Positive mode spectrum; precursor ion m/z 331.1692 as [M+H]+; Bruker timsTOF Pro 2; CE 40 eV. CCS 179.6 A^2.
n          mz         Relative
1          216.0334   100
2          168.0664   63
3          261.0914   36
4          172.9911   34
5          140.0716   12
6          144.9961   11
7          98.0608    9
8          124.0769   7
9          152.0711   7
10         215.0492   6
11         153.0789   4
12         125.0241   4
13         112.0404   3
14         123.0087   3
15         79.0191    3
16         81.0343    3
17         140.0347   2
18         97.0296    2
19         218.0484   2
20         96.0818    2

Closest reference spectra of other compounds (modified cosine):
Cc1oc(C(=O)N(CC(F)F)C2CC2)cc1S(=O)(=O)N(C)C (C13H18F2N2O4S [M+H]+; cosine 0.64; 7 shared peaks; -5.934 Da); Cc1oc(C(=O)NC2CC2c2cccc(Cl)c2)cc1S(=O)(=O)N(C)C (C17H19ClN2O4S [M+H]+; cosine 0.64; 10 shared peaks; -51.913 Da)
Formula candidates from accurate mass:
C15H26N2O4S (+1.8 ppm), C18H23ClN4 (+2.4 ppm), C11H25F2N4O3P (-4.0 ppm); 47 CHNOPSFCl formulas within 10 ppm
Which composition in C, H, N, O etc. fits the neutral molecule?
C15H26N2O4S
Double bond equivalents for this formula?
4
Functional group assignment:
amide; sulfonamide; furan
Output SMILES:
CCN(C(=O)c1cc(S(=O)(=O)N(C)C)c(C)o1)C(C)C(C)C
